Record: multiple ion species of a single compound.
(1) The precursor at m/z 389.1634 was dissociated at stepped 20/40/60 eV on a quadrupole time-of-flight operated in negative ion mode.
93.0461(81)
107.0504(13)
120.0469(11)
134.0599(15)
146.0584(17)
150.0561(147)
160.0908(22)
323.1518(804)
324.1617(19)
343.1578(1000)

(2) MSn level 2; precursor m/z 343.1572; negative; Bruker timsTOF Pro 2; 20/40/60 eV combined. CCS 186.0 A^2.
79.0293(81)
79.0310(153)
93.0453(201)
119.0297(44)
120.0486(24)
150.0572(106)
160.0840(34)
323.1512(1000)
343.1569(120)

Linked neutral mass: 344.1652 from 389.1634 as [M+HCOO]-, 344.1645 from 343.1572 as [M-H]-
1. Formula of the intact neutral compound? C18H21FN4O2
2. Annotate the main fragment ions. from the [M+HCOO]- precursor, 343.1578 C18H20FN4O2-; 323.1518 C18H19N4O2-; 150.0561 C8H8NO2-; 93.0461 C5H5N2-
3. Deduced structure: O=C(NCC1CC(F)CN1Cc1cncnc1)c1cccc(CO)c1
